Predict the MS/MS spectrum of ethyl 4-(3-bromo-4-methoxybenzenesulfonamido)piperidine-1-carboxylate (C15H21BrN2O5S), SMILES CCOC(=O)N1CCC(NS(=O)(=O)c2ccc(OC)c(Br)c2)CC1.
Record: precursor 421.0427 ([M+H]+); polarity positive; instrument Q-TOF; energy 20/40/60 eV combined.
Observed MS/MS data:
strong (>30%): 84.081 128.071 156.102 375.001
medium (5-30%): 248.922
Collision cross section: 185.4
